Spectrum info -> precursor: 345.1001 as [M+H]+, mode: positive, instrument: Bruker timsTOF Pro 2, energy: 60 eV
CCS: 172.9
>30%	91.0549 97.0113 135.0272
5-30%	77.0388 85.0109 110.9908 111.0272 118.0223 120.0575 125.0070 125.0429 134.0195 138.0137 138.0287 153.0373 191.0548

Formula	C14H15F3N4OS
Smiles	CC(C)c1ccsc1C(=O)N1CCn2c(nnc2C(F)(F)F)C1
